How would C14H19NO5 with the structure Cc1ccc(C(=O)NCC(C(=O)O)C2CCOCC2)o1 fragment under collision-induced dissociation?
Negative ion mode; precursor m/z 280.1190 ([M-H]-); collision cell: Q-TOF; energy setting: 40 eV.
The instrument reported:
m/z (Th), RelativeIntensity
124.041, 100
81.034, 26
143.071, 24
